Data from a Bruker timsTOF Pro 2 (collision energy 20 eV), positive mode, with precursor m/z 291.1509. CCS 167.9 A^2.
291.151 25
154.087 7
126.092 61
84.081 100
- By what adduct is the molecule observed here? [M+H]+
- Neutral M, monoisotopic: 290.1431
- Formula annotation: C16H19FN2O2
- What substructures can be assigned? amide; benzene ring; pyrrolidine; aryl fluoride
- Please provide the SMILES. CC(=O)N1CCC(C)(C(=O)N2CCc3c(F)cccc32)C1
